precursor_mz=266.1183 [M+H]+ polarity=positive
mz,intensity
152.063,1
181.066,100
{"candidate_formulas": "C10H15N7S (+0.2 ppm), C14H16FNO3 (-1.5 ppm), C17H15NO2 (+2.8 ppm), C12H15F4NO (+7.7 ppm); 17 CHNOPSFCl formulas within 10 ppm", "formula": "C17H15NO2", "fragments": "181.066 C13H9O+", "smiles": "C=CCNC(=O)C1c2ccccc2Oc2ccccc21", "instrument": "Bruker timsTOF Pro 2", "collision_energy": "40 eV", "ccs": "157.3"}
